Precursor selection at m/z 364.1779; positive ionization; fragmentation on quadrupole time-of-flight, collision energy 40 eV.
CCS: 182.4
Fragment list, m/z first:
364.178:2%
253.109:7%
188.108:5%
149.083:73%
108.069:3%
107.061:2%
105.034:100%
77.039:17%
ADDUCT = [M+H]+
FORMULA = C20H21N5O2
NAME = 1-benzoyl-N-{7-methyl-[1,2,4]triazolo[4,3-a]pyridin-3-yl}piperidine-4-carboxamide
SMILES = Cc1ccn2c(NC(=O)C3CCN(C(=O)c4ccccc4)CC3)nnc2c1
